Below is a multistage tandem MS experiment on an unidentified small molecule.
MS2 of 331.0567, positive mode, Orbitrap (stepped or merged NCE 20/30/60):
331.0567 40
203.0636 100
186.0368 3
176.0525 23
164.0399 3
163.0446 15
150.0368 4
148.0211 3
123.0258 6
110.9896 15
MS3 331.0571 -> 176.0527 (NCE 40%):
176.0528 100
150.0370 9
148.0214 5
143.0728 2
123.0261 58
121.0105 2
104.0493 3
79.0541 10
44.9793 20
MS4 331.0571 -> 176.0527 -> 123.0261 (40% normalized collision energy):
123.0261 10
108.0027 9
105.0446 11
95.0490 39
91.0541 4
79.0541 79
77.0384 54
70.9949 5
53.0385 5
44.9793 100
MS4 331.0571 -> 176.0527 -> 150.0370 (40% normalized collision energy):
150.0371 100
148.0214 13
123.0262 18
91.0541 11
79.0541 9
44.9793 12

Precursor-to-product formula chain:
C16H15N2O2S2+ -(C6H5NO2S)-> C10H10NS+ -(C3H3N)-> C7H7S+
C16H15N2O2S2+ -(C6H5NO2S)-> C10H10NS+ -(C2H2)-> C8H8NS+
Adduct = [M+H]+
Formula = C16H14N2O2S2
Smiles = Cc1cccc2sc(N3CC(OC(=O)c4ccsc4)C3)nc12
